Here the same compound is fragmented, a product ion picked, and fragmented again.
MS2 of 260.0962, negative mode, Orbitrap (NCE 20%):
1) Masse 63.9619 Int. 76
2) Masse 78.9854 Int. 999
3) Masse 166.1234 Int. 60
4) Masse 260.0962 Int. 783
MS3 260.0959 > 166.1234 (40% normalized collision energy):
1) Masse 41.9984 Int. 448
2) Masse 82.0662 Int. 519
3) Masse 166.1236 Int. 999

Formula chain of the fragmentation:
C11H18NO4S- -(CH2O3S)-> C10H16NO-
Ionized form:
[M-H]-
Formula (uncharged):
C11H19NO4S
Best-matching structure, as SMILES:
CS(=O)(=O)CC1(C(=O)NC2CCCC2)COC1
